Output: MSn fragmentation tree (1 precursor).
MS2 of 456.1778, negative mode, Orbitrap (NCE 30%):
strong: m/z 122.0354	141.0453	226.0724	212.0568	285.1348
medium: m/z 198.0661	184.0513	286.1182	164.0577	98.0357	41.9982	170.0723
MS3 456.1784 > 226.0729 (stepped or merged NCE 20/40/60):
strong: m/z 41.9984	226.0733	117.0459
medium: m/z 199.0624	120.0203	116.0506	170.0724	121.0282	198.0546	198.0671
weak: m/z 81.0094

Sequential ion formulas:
C24H22N7O3- -(C13H14N2O2)-> C11H8N5O-
How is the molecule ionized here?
[M-H]-
Predicted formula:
C24H23N7O3
Connectivity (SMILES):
O=C(Cn1cnc2c(nnn2-c2ccccc2)c1=O)NCc1ccccc1CN1CCCC1=O
